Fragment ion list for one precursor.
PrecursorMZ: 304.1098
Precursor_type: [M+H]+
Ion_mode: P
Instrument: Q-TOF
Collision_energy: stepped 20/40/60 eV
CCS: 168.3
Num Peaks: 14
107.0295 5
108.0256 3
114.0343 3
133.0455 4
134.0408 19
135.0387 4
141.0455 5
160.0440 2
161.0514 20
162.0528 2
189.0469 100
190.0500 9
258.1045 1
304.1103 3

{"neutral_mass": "303.1019", "precursor_ion": "C15H15FN3O3+", "fragments": "189.0469 C10H6FN2O+, 161.0514 C9H6FN2+, 134.0408 C8H5FN+, 108.0256 C6H3FN+, 107.0295 C7H4F+", "formula": "C15H14FN3O3", "groups": "carboxylic acid; amide; benzene ring; pyrrolidine; pyrazole; aryl fluoride", "name": "(2R)-1-[3-fluoro-4-(1H-pyrazol-1-yl)benzoyl]pyrrolidine-2-carboxylic acid", "smiles": "O=C(O)C1CCCN1C(=O)c1ccc(-n2cccn2)c(F)c1"}
